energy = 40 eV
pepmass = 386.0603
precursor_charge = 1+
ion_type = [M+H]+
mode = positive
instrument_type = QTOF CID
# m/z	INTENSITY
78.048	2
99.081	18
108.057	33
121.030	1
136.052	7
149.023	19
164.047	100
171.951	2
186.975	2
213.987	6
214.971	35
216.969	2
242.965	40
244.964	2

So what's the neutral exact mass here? 385.0525
Which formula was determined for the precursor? C16H21BrNO5+
Q: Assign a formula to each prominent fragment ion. 242.965 C9H8BrO3+, 214.971 C8H8BrO2+, 164.047 C9H8O3+, 108.057 C7H8O+, 99.081 C6H11O+
Formula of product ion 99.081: C6H11O+
Fragment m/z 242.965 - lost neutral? C7H13NO2
Composition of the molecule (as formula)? C16H20BrNO5
Degree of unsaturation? 7
Which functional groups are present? carboxylic acid; amide; methoxy; benzene ring; aryl bromide
Write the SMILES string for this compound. COc1ccc(C(NC(=O)C2OC(C)CC2C)C(=O)O)cc1Br
